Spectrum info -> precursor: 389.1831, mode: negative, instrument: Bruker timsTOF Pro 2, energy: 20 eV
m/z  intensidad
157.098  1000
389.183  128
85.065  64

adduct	[M+HCOO]-
formula	C18H24N4O3
precursor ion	C19H25N4O5-
fragments	157.098 C7H13N2O2-; 85.065 C5H9O-
groups	alcohol, urea, benzene ring
smiles	CC(CNC(=O)NCCC1(O)CCC1)c1nc(-c2ccccc2)no1
